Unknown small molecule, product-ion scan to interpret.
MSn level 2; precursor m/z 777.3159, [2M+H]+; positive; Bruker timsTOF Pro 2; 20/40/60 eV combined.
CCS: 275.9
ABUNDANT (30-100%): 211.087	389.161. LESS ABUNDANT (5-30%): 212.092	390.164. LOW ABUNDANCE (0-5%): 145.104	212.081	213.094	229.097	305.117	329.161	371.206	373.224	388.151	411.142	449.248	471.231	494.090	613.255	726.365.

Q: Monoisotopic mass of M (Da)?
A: 388.1535
Q: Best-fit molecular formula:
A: C22H20N4O3
Q: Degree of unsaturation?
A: 15
Q: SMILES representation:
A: CC1Oc2ccc(NC(=O)c3cc(C4CC4)nn3-c3ccccc3)cc2NC1=O
